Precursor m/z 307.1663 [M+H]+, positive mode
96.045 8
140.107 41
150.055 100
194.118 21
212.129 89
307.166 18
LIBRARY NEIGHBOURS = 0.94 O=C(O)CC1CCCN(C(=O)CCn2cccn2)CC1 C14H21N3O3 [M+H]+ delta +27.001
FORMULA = C16H22N2O4
FRAGMENTS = 212.129 C11H18NO3+; 150.055 C8H8NO2+; 140.107 C8H14NO+
SMILES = O=C(O)CCC1CCCCN1C(=O)CCn1ccccc1=O
INSTRUMENT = Bruker timsTOF Pro 2
COLLISION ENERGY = 20 eV
CCS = 167.8
